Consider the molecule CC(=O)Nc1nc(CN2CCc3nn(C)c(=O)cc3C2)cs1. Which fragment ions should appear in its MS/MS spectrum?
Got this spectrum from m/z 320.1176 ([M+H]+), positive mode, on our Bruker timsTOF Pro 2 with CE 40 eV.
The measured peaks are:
{[70.9961, 3.8] [86.0064, 4.0] [96.0449, 3.6] [107.0605, 4.1] [113.0178, 100.0] [115.0135, 4.4] [115.0330, 6.7] [136.0879, 2.2] [150.0667, 7.6] [155.0283, 22.3] [164.0823, 10.2] [165.0906, 41.3]}
Collision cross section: 179.5
